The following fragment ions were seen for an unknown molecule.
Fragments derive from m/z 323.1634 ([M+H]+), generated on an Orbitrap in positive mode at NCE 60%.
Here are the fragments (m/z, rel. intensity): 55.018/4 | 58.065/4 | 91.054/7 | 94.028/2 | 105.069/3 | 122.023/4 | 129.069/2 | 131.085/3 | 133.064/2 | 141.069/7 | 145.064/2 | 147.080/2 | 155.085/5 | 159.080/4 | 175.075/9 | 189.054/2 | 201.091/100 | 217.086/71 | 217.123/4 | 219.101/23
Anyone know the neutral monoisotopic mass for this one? 322.1569
Formula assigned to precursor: C21H23O3+
Which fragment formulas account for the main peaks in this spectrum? 219.101 C13H15O3+, 217.086 C13H13O3+, 201.091 C13H13O2+, 175.075 C11H11O2+, 155.085 C12H11+, 141.069 C11H9+, 91.054 C7H7+, 55.018 C3H3O+
Calculated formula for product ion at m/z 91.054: C7H7+
What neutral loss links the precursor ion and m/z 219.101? C8H8
Telltale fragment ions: 91.054 = benzyl/tropylium
Molecular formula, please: C21H22O3
Equivalents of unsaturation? 11
Does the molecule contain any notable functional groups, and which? ketone, benzene ring
Output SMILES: O=C1CCCC2=C1C(CCc1ccccc1)C1=C(CCCC1=O)O2
